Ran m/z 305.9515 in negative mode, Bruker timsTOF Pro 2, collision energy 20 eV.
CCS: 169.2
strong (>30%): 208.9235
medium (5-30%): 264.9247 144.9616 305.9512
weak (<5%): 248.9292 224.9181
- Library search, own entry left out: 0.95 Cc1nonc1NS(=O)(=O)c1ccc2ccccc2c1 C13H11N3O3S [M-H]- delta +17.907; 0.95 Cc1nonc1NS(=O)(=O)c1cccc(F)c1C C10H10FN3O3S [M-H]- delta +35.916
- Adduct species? [M-H]-
- Empirical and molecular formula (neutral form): C9H7Cl2N3O3S
- Identify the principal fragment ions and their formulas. 208.9235 C6H3Cl2O2S-; 144.9616 C6H3Cl2-
- Output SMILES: Cc1nonc1NS(=O)(=O)c1cc(Cl)cc(Cl)c1
